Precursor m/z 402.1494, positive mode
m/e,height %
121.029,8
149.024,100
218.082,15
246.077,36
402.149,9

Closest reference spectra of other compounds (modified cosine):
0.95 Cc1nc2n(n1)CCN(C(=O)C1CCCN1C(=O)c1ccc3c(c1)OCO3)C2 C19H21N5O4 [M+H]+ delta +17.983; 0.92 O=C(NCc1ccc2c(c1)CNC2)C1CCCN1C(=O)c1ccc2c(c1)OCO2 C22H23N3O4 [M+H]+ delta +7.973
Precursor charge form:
[M+H]+
Neutral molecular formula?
C20H23N3O4S
Parent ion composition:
C20H24N3O4S+
Major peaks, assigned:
246.077 C13H12NO4+, 218.082 C12H12NO3+, 149.024 C8H5O3+, 121.029 C7H5O2+
What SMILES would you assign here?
CC(C)(C)c1csc(NC(=O)C2CCCN2C(=O)c2ccc3c(c2)OCO3)n1
MS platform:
Bruker timsTOF Pro 2
Energy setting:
20/40/60 eV combined
Collision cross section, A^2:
201.3
